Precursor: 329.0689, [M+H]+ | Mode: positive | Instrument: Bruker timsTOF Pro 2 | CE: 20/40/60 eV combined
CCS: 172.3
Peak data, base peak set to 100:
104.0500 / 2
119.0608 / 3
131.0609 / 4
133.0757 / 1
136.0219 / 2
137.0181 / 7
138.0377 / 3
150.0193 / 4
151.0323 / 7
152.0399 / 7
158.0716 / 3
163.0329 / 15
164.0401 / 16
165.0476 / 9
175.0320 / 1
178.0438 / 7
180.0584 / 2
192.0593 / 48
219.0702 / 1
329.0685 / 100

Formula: C13H11F3N4OS
Smiles: Cc1sc2ncnc(NCc3cc(C(F)(F)F)on3)c2c1C
